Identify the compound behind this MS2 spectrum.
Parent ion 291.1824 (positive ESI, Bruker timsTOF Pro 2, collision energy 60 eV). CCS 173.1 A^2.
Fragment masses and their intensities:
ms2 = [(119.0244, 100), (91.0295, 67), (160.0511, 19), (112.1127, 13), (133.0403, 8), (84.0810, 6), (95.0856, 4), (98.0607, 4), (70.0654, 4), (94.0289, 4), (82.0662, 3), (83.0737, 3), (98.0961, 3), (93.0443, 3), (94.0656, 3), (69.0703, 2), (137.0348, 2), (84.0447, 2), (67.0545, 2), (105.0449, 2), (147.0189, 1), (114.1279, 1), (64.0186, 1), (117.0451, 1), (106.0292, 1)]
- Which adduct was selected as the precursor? [M+H]+
- Any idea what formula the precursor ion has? C15H23N4O2+
- What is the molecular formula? C15H22N4O2
- Calc. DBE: 7
- Groups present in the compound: amide, urea, pyridine, long alkyl chain
- Propose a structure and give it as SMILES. CNC(=O)c1cccc(NC(=O)N2CCCCCCC2)n1
